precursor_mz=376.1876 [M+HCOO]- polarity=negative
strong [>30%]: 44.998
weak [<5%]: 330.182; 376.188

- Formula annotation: C18H25N3O3
- Characteristic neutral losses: CH2O2 (formic acid from the adduct) to 330.182
- Resolved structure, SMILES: O=C(NCc1cccc(N2CCCC2=O)c1)N1CCCC(CO)C1
- Which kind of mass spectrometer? Orbitrap ID-X
- CE: NCE 15%
